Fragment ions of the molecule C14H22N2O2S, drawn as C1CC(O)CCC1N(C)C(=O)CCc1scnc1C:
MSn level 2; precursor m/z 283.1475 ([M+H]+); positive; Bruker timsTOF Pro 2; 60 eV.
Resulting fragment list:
mass: 65.0397,70.0658,70.9958,77.0393,79.0549,80.0537,81.0705,85.0113,92.0503,94.0655,98.0067,99.0268,100.0221,110.0604,112.0219,112.1128,113.0293,126.0375,154.0327
Abund: 0.04,0.03,0.05,0.16,0.46,0.05,0.51,0.23,0.08,0.07,0.05,0.16,0.10,0.10,1.00,0.03,0.36,0.99,0.12
ann: C5H5+,C4H8N+,-,-,C6H7+,-,C6H9+,-,C6H6N+,C6H8N+,C4H4NS+,-,C4H6NS+,C6H8NO+,C5H6NS+,C7H14N+,C5H7NS+,C6H8NS+,C7H8NOS+
